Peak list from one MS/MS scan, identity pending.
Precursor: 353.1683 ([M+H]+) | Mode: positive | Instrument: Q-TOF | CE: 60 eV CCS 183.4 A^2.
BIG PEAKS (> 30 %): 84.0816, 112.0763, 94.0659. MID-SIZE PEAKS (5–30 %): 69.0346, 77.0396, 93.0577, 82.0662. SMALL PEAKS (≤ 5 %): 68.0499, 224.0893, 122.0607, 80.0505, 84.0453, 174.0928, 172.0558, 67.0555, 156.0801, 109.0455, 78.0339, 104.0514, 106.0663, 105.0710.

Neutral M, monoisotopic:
352.1598
Determine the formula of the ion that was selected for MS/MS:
C18H23F2N2O3+
Peak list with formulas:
112.0763 C6H10NO+; 84.0816 C5H10N+; 69.0346 C4H5O+
Assign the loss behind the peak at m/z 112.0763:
C12H13F2NO2
What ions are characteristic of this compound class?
84.0816 = tetrahydropyridinium (piperidine type)
Which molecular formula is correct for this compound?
C18H22F2N2O3
Enter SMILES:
C1CC(C(=O)Nc2ccc(C)c(OC(F)F)c2)CCN1C(=O)C1CC1
